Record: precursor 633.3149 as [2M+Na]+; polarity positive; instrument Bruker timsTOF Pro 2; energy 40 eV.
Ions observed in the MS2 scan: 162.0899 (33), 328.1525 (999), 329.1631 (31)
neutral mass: 305.1627
formula: C17H23NO4
fragments: 328.1525 C17H23NNaO4+, 162.0899 C8H13NNaO+
smiles: COC(C(=O)N1CCCCC1CCC(=O)O)c1ccccc1
